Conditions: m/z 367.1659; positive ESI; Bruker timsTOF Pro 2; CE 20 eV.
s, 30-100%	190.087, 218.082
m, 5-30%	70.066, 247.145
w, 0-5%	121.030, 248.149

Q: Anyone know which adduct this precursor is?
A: [M+H]+
Q: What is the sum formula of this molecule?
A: C21H22N2O4
Q: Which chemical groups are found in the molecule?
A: amide, phenol, methoxy, benzene ring, pyrrolidine
Q: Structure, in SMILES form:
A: COc1ccc2c(c1)CCN2C(=O)C1CCCN1C(=O)c1ccccc1O
